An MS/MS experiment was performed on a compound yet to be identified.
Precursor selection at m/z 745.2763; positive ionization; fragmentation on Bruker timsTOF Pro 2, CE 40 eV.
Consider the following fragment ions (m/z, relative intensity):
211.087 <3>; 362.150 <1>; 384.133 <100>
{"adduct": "[2M+Na]+", "formula": "C21H19N3O3", "smiles": "CC(=O)Nc1ccc(OC(=O)c2nn(-c3ccccc3)c3c2CCC3)cc1"}
